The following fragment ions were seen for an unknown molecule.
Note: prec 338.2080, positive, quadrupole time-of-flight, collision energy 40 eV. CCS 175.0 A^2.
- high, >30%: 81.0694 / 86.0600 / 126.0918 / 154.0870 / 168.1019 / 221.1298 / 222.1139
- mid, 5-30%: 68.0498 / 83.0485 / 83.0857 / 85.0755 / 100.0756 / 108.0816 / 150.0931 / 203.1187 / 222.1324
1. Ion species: [M+H]+
2. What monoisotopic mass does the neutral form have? 337.2002
3. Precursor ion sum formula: C17H28N3O4+
4. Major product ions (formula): 221.1298 C12H17N2O2+; 126.0918 C7H12NO+; 86.0600 C4H8NO+
5. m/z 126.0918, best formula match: C7H12NO+
6. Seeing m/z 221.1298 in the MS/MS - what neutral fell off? C5H11NO2
7. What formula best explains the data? C17H27N3O4
8. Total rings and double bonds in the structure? 6
9. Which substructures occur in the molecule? amide, alcohol
10. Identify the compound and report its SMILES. NC(=O)C1CCCC(C(=O)NCC2(O)CN(C(=O)C3CCC3)C2)C1
